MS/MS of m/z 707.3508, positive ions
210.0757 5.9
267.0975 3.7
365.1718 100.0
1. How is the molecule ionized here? [2M+Na]+
2. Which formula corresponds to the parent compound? C17H22N6O2
3. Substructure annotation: amide, pyrazole, pyrimidine
4. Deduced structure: Cc1cc(C)n2ncc(-c3noc(CNC(=O)CC(C)(C)C)n3)c2n1
5. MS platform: Bruker timsTOF Pro 2
6. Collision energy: 20/40/60 eV combined
7. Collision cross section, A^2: 250.1
